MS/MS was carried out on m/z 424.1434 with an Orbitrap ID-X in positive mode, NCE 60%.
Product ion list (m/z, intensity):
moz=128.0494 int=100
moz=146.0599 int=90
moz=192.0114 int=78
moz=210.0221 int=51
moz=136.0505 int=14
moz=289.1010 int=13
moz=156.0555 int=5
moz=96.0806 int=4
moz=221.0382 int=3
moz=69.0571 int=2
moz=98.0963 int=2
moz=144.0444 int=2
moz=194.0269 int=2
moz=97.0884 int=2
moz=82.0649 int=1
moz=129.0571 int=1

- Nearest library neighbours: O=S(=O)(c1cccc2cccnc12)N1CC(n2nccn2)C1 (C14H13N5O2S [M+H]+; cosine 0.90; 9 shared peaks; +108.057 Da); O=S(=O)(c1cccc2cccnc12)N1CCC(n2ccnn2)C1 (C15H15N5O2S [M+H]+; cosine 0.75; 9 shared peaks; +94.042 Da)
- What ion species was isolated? [M+H]+
- Predicted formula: C21H21N5O3S
- Main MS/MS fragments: 289.1010 C15H17N2O2S+; 192.0114 C9H6NO2S+; 156.0555 C9H6N3+; 136.0505 C6H6N3O+; 128.0494 C9H6N+
- Proposed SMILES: c1cnc2ccc(OCC3CCN(S(=O)(=O)c4cccc5cccnc45)CC3)nn12
